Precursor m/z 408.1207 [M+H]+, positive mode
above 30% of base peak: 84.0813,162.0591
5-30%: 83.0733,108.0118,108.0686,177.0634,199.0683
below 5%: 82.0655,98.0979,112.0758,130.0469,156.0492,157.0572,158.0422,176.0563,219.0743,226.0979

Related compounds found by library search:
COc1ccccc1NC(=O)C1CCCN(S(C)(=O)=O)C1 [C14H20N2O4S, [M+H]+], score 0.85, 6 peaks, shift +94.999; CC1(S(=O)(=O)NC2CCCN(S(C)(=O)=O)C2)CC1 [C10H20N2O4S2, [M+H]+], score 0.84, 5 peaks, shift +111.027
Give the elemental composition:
C16H20F3N3O4S
What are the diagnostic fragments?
84.0813 = tetrahydropyridinium (piperidine type)
What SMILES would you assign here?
O=S(C)(=O)N1CCCC(C(=O)Nc2ccc(NC(C)=O)cc2C(F)(F)F)C1
Instrument:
Bruker timsTOF Pro 2
Which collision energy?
60 eV
Collision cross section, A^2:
188.2
